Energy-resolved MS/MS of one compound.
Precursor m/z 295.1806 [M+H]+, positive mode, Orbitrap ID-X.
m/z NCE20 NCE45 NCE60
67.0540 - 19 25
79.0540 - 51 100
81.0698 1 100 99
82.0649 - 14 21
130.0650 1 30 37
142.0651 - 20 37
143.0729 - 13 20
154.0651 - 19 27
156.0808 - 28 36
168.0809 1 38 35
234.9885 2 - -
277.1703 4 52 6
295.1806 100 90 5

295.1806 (C19H23N2O+) dominates at low energy and 79.0540 (C6H7+) at high energy.
Determine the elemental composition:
C19H22N2O
Is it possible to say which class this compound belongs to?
Cinchona alkaloids
Identify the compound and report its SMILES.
n1ccc(C(O)C2CC3CCN2CC3C=C)c2ccccc12
Organism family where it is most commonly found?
Rubiaceae
